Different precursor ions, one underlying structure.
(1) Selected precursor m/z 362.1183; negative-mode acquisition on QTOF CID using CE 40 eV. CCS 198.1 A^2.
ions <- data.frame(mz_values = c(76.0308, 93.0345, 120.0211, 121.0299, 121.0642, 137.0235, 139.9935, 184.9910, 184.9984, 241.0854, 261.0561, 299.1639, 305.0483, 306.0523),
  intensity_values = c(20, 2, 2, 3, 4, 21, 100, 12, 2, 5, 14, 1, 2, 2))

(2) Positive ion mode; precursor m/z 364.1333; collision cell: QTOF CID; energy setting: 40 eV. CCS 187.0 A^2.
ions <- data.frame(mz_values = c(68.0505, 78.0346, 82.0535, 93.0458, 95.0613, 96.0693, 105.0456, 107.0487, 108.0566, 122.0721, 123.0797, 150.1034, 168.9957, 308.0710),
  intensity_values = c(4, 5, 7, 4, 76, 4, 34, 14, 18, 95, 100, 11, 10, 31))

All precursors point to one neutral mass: 363.1256 from 362.1183 as [M-H]-, 363.1260 from 364.1333 as [M+H]+.
{"formula": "C17H21N3O4S", "fragments": "from the [M+H]+ precursor, 308.0710 C13H14N3O4S+; 150.1034 C8H12N3+; 122.0721 C6H8N3+; 107.0487 C7H7O+; 105.0456 C6H5N2+", "smiles": "c1cc(S(=O)(=O)Nc2cnn(C(C)CC)c2C2CC2)ccc1C(=O)O"}
